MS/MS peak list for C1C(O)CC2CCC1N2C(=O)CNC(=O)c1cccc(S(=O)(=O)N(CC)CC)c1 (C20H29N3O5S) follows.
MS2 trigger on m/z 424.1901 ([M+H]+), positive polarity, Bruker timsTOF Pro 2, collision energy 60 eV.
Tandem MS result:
<peaks>
77.0387: 13%
82.0653: 8%
84.0810: 12%
91.0545: 4%
93.0336: 6%
93.0700: 12%
104.0259: 4%
105.0339: 82%
120.0208: 10%
121.0288: 29%
128.1076: 100%
140.1075: 9%
164.1076: 13%
168.9961: 51%
197.0513: 5%
240.0704: 25%
</peaks>
